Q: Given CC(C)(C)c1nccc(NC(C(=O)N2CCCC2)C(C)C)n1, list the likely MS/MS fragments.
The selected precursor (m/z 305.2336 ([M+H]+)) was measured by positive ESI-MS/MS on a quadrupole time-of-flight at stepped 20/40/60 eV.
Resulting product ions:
mz	Rel. Int.	label
123.0921	0.02	C7H11N2+
152.1187	0.02	C8H14N3+
176.1185	0.09	C10H14N3+
190.1343	0.09	C11H16N3+
191.1418	0.11
206.1664	1.00	C12H20N3+
305.2339	1.00	C17H29N4O+
